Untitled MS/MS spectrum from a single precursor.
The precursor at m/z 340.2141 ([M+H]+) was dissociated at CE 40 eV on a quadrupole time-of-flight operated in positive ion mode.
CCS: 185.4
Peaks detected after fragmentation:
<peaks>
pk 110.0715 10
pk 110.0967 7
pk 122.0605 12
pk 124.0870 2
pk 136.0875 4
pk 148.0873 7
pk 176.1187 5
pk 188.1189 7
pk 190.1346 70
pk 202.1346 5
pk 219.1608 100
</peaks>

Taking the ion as [M+H]+, the neutral mass is 340.2141 - 1.0073 = 339.2068 Da.
Of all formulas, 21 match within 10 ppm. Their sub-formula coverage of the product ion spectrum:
C16H26FN5O2 -0.7 ppm, 100%
C17H30N3O2P -2.2 ppm, 100%
C19H25N5O +2.7 ppm, 100%
C18H29NO5 +6.6 ppm, 100%
C16H29N5OS -7.2 ppm, 100%
While C19H25N5O and C18H29NO5 explain an equal share of the peaks, the assignment goes to C19H25N5O (+2.7 ppm, RDBE 10).
Can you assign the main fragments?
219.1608 C12H19N4+, loss of C7H7NO
190.1346 C11H16N3+, loss of C8H10N2O
148.0873 C8H10N3+, loss of C11H16N2O
122.0605 C7H8NO+, loss of C12H18N4
110.0715 C5H8N3+, loss of C14H18N2O
Which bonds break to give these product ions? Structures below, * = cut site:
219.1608 *N1CC(c2nc(C3CC3)n[nH]2)C(C2CC2)C1
122.0605 *C(=O)c1[nH]c(C)cc1C
110.0715 *c1nc(C2CC2)n[nH]1
Hence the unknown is Cc1cc(C)c(C(=O)N2CC(c3nc(C4CC4)n[nH]3)C(C3CC3)C2)[nH]1, corresponding to C19H25N5O.
